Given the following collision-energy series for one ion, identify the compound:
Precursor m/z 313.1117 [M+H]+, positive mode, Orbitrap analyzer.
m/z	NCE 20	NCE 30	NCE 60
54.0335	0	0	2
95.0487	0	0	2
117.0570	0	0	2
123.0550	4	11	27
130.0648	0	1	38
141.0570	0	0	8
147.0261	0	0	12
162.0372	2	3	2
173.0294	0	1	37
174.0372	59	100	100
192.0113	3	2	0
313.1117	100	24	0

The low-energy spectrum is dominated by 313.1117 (C16H17N4OS+), the high-energy spectrum by 174.0372 (C10H8NS+).
Question: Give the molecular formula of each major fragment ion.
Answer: 174.0372 C10H8NS+, 173.0294 C10H7NS+, 123.0550 C6H7N2O+
Question: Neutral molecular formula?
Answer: C16H16N4OS
Question: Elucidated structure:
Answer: Cc1cc(C(=O)NCc2cccnc2-c2ccsc2)n(C)n1
